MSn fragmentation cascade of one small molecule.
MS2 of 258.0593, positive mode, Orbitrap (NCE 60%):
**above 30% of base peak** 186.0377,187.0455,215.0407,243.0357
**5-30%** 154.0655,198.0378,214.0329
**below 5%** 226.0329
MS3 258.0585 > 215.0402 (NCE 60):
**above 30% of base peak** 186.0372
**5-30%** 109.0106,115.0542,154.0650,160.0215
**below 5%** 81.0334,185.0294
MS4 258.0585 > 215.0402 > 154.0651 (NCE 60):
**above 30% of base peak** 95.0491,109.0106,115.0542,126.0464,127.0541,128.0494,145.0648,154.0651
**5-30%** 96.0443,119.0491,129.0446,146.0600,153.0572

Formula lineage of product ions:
C14H12NO2S+ -(C2H3O)-> C12H9NOS+
Question: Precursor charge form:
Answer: [M+H]+
Question: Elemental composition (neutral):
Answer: C14H11NO2S
Question: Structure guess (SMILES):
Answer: COc1cc(-c2nc3ccccc3s2)ccc1O
